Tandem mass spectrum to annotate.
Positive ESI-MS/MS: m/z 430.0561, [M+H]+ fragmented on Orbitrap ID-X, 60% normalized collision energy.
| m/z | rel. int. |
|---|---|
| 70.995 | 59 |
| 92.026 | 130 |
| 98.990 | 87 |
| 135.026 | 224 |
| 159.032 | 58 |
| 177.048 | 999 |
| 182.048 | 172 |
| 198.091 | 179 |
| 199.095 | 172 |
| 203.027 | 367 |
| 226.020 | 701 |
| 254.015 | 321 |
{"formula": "C19H16ClN5OS2", "groups": "amide; benzene ring; pyrazole; thiazole; aryl chloride", "smiles": "Cc1nn(-c2nc(CC(=O)Nc3nc(-c4ccccc4)cs3)cs2)c(C)c1Cl"}
